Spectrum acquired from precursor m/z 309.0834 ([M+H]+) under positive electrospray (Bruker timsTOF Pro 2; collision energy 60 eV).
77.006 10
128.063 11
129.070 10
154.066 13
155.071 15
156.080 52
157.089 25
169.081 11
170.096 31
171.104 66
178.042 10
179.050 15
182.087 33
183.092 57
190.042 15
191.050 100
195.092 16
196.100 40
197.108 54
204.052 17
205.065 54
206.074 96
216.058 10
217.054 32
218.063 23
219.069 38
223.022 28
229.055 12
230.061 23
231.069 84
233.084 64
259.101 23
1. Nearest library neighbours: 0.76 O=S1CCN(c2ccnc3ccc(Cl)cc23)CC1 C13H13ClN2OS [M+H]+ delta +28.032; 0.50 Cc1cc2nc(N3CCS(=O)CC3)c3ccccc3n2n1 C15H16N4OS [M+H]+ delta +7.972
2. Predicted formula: C15H17ClN2OS
3. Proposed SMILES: Cc1cc(N2CCS(=O)CC2)c2cc(Cl)cc(C)c2n1
4. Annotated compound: 4-(6-chloro-2,8-dimethylquinolin-4-yl)-1lambda4-thiomorpholin-1-one
